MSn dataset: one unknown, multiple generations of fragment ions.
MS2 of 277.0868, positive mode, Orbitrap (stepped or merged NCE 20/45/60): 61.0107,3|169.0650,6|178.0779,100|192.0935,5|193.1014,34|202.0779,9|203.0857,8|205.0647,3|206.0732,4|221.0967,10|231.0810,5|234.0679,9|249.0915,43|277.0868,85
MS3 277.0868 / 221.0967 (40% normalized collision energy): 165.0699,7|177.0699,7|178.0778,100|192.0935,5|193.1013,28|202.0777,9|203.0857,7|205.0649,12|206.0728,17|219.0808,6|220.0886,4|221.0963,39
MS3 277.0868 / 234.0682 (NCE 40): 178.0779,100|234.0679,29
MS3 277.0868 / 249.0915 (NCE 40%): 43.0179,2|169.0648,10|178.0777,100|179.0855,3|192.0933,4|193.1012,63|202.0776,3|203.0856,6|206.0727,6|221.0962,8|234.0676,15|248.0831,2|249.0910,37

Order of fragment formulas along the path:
C18H13O3+, minus C2O2 gives C16H13O+
C18H13O3+, minus C2H3O gives C16H10O2+
C18H13O3+, minus CO gives C17H13O2+
Question: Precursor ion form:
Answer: [M+H]+
Question: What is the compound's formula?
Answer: C18H12O3
Question: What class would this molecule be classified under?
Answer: Prenol lipids / Diterpenoids
Question: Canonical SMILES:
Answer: Cc1coc2c1C(=O)C(=O)c1c-2ccc2c(C)cccc12
Question: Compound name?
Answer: Tanshinone I
Question: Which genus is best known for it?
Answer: Salvia
